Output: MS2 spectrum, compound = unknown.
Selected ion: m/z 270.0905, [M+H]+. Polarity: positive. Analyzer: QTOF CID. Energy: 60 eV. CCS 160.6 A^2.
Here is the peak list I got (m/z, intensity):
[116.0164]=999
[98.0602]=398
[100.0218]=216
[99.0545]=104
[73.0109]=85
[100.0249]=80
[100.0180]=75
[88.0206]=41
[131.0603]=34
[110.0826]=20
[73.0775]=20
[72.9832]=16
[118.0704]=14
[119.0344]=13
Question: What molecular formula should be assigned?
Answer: C11H15N3O3S
Question: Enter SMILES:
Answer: Cc1csc(=O)n1CCC(=O)N1CCNC(=O)C1
